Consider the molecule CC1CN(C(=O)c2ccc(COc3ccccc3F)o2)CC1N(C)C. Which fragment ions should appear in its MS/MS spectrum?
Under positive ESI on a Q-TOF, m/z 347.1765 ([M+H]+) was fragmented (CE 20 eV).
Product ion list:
mass | rel_int | annotation
95.0494 | 0.02 | C6H7O+
98.0966 | 0.02 | C6H12N+
127.1237 | 0.03 | C7H15N2+
190.0866 | 0.06 | C11H12NO2+
191.0944 | 0.09 | C11H13NO2+
193.0980 | 0.06 | 
194.1054 | 0.10 | C10H14N2O2+
219.0459 | 0.08 | C12H8FO3+
235.1446 | 0.14 | C13H19N2O2+
236.1524 | 0.42 | C13H20N2O2+
302.1189 | 0.17 | C17H17FNO3+
305.1300 | 0.26 | C16H18FN2O3+
347.1772 | 1.00 | C19H24FN2O3+
CCS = 180.2
